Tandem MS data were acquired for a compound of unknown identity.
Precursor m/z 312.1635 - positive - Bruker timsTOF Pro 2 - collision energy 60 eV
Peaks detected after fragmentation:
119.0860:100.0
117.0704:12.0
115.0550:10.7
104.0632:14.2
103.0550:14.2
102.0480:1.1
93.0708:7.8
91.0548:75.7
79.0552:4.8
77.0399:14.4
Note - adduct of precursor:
[M+H]+
Fragment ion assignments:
119.0860 C9H11+; 117.0704 C9H9+; 115.0550 C9H7+; 104.0632 C8H8+; 103.0550 C8H7+; 93.0708 C7H9+; 91.0548 C7H7+; 77.0399 C6H5+
Marker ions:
91.0548 = benzyl/tropylium, 77.0399 = phenyl
Q: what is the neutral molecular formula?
C16H25NO3S
Contained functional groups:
alcohol, tertiary amine, benzene ring
Proposed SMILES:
Cc1cc(C)cc(CN(C)CC2(O)CCS(=O)(=O)CC2)c1
